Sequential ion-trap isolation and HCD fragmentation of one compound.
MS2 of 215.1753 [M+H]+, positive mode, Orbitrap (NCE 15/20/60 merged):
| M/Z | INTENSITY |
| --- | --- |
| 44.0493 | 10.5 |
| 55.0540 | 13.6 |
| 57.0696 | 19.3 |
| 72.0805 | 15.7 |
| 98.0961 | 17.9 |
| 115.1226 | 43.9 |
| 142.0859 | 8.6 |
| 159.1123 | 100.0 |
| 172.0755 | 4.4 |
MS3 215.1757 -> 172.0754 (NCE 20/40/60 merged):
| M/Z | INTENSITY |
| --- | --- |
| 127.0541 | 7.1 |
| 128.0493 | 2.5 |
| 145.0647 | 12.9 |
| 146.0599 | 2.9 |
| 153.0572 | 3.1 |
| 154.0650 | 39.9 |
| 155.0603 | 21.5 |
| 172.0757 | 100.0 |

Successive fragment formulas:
C11H23N2O2+ -(H13NO)-> C11H10NO+
1. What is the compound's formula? C11H22N2O2
2. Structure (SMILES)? CC1(C)CN(C(=O)OC(C)(C)C)CCN1
